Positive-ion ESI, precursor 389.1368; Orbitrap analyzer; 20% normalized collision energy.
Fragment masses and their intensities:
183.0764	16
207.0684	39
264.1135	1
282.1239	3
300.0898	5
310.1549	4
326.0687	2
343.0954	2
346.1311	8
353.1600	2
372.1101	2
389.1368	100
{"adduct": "[M+H]+", "formula": "C19H21ClN4O3", "smiles": "CCOC(=O)C1=C(C)NC(=O)NC1c1c(C)nn(-c2ccc(C)cc2)c1Cl"}
